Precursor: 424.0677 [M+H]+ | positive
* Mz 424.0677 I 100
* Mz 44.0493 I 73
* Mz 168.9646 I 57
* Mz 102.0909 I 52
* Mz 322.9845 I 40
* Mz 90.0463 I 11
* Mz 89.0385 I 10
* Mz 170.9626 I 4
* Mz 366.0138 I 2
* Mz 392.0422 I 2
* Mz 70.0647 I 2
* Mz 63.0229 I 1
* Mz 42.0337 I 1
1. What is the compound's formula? C18H22BrN3O2S
2. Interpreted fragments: 168.9646 C7H6Br+, 102.0909 C5H12NO+, 44.0493 C2H6N+
3. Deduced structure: O=c1nc(SCc2cccc(Br)c2)[nH]c2c1CN(CCCOC)CC2
4. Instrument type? Orbitrap ID-X, MSn scans merged into one pseudo-MS2
5. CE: NCE 20/30/40/60 merged
